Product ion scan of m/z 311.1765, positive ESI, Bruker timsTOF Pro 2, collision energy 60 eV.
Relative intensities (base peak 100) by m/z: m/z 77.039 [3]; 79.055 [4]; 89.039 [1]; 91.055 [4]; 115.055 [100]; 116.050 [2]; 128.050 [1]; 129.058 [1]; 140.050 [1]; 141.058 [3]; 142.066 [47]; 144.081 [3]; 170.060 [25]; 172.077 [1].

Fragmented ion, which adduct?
[M+H]+
Which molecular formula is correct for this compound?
C19H22N2O2
Which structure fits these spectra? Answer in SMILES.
Cc1c(C(=O)NC2CC3CC(CO)CC32)cnc2ccccc12
